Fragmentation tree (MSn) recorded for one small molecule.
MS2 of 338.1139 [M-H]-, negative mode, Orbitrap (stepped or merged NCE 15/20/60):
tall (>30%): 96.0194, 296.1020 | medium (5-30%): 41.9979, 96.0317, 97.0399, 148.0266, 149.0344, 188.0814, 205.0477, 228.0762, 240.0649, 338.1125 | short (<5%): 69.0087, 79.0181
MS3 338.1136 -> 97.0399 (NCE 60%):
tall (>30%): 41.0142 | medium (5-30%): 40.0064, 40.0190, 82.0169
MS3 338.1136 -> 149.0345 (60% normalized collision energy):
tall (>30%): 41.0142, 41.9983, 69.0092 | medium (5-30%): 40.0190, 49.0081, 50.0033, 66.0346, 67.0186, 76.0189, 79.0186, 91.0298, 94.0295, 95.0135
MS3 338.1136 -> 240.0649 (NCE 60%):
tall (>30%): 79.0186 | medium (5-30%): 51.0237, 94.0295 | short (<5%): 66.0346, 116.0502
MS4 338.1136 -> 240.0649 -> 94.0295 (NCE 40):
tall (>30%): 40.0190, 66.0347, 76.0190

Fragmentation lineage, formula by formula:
C18H16N3O4- -(C14H11NO3)-> C4H5N2O-
C18H16N3O4- -(C4H6N2O)-> C14H10NO3- -(C9H6O2)-> C5H4NO-
Formula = C18H17N3O4
Smiles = c1c(NC(=O)C(Cc2ccccc2)NC(=O)c2ccco2)noc1C
